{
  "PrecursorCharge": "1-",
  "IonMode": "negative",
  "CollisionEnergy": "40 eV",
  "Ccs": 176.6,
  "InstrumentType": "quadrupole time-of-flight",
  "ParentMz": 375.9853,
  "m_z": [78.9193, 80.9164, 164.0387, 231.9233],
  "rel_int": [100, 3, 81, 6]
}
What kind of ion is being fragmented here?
[M-H]-
Formula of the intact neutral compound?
C13H16BrNO5S
Groups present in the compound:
carboxylic acid, sulfonamide, benzene ring, morpholine, aryl bromide
Deduced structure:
Cc1c(C(=O)O)cc(Br)cc1S(=O)(=O)N1CCOC(C)C1
